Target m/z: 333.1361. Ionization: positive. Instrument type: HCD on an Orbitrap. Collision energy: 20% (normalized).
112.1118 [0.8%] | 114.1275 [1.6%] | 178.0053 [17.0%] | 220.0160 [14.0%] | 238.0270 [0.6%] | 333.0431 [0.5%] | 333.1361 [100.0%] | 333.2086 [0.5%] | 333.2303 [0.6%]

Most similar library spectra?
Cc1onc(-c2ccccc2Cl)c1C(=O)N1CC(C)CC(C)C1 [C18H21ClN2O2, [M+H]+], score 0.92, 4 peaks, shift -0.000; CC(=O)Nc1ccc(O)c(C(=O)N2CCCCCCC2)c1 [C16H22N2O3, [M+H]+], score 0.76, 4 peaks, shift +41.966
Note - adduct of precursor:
[M+H]+
Based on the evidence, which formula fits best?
C18H21ClN2O2
What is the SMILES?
Cc1onc(-c2ccccc2Cl)c1C(=O)N1C(C)CCCC1C
